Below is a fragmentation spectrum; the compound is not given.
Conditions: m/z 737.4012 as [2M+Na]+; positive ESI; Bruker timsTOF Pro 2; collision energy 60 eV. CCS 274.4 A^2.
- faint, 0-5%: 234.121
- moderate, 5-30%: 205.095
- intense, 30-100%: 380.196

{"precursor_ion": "C40H54N6NaO6+", "formula": "C20H27N3O3", "groups": "amide, phenol, urea, benzene ring", "smiles": "O=C(CCNC(=O)N1CC=C(c2ccc(O)cc2)CC1)NC1CCCC1"}
